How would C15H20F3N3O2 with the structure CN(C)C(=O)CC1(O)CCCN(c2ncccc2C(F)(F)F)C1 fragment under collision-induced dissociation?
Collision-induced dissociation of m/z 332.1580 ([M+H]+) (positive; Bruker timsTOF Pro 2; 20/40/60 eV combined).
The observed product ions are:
314.1479	100	C15H19F3N3O+
241.0954	95	C12H12F3N2+
332.1585	42	C15H21F3N3O2+
128.0312	32	C6H4F2N+
175.0483	22	C7H6F3N2+
72.0445	18	C3H6NO+
140.1076	13	C8H14NO+
201.0828	11
152.1078	9
155.0422	9
221.0892	7
269.0896	6	C13H12F3N2O+
245.0898	6	C11H12F3N2O+
186.0594	6	C8H8F2N2O+
146.0215	5	C6H3F3N+
77.0388	5	C6H5+
CCS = 165.6
